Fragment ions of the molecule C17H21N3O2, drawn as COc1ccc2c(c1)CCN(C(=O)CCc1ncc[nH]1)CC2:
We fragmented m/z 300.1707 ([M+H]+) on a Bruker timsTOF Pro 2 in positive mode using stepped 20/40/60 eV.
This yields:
intense (> 30 %) | 123.056; 178.123; 81.045; 300.171; 149.097
moderate (5–30 %) | 95.061; 91.054; 119.086
faint (≤ 5 %) | 117.070; 134.072; 161.096
CCS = 165.2
